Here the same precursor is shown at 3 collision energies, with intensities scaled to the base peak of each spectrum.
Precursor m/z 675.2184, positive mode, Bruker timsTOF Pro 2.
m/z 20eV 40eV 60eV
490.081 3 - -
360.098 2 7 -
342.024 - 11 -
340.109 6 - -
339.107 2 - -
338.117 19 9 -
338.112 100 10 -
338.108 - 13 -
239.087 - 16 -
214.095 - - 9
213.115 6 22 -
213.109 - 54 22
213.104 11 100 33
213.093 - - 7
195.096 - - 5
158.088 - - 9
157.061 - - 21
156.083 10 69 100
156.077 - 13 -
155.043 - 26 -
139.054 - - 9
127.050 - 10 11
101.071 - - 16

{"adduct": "[2M+H]+", "fragments": "338.112 C13H16F4N3O3+; 213.104 C10H14FN2O2+; 157.061 C6H9N2O3+; 155.043 C4H6F3N2O+; 127.050 C5H7N2O2+; 101.071 C4H9N2O+", "formula": "C13H15F4N3O3", "smiles": "O=C(CNC(=O)NCCOc1ccc(F)cc1)NCC(F)(F)F", "name": "2-({[2-(4-fluorophenoxy)ethyl]carbamoyl}amino)-N-(2,2,2-trifluoroethyl)acetamide"}
